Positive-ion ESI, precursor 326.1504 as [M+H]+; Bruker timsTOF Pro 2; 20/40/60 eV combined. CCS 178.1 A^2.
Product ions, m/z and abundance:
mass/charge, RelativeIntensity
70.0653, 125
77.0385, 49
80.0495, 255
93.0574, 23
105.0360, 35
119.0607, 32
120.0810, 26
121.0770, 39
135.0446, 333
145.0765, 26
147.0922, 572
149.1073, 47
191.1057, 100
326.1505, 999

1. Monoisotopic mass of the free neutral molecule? 325.1426
2. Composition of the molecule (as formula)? C18H19N3O3
3. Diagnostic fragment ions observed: 135.0446 = methylenedioxybenzyl or methoxybenzoyl, 77.0385 = phenyl, 70.0653 = pyrrolinium (proline/pyrrolidine immonium)
4. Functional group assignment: urea, benzene ring, pyridine, pyrrolidine
5. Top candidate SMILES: O=C(NCc1ccc2c(c1)OCO2)N1CCCC1c1ccncc1
